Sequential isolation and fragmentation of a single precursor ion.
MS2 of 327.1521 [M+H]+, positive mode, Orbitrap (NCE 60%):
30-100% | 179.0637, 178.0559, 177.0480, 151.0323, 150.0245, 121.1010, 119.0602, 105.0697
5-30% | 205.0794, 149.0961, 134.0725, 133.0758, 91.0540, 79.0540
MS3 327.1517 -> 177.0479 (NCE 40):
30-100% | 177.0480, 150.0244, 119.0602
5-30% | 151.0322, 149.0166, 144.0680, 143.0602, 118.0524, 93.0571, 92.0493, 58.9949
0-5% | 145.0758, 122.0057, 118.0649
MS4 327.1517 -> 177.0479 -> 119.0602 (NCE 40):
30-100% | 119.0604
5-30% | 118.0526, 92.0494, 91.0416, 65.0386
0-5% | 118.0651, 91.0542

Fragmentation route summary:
C19H23N2OS+ -(C10H14O)-> C9H9N2S+ -(C2H2S)-> C7H7N2+
Q: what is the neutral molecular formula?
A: C19H22N2OS
Q: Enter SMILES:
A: CCn1c(SCCOc2ccc(C)c(C)c2)nc2ccccc21
